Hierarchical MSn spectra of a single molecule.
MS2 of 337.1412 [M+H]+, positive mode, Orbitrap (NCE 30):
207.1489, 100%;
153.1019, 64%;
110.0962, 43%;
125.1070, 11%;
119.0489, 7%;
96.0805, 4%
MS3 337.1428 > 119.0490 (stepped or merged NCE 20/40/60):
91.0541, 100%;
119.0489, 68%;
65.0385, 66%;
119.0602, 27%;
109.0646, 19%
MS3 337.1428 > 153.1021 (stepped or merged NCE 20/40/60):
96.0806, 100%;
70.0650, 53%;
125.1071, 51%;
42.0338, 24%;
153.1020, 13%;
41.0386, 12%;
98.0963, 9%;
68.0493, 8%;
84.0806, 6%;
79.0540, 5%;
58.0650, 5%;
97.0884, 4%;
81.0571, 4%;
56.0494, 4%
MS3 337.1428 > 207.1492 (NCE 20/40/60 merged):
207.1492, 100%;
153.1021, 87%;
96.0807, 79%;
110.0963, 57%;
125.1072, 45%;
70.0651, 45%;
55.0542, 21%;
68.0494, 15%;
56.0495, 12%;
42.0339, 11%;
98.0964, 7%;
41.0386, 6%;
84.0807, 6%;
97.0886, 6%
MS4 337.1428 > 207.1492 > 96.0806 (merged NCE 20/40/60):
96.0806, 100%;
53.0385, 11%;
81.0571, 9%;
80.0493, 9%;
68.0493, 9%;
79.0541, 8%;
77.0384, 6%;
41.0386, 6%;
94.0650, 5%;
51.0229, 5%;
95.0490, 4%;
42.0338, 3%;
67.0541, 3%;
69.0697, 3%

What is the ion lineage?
C16H22ClN4O2+ -(C8H15ClN4O)-> C8H7O+
C16H22ClN4O2+ -(C8H9ClN2O)-> C8H13N2O+
C16H22ClN4O2+ -(C4H3ClN2O)-> C12H19N2O+ -(C6H9NO)-> C6H10N+
Neutral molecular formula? C16H21ClN4O2. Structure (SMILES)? O=C1C(N2CCC(Oc3ncc(Cl)cn3)CC2)CCN1C1CC1.
